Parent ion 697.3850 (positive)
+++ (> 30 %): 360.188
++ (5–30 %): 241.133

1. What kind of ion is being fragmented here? [2M+Na]+
2. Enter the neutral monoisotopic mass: 337.1977
3. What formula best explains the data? C15H26F3N3O2
4. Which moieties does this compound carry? amide; alcohol; tertiary amine; piperazine; pyrrolidine; trifluoromethyl
5. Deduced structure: FC(F)(F)C1CN(C)CC1C(=O)N1CCN(C(C)(C)CO)CC1
6. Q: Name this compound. 2-methyl-2-{4-[1-methyl-4-(trifluoromethyl)pyrrolidine-3-carbonyl]piperazin-1-yl}propan-1-ol
7. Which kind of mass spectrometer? Bruker timsTOF Pro 2
8. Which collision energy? 40 eV
9. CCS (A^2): 251.1
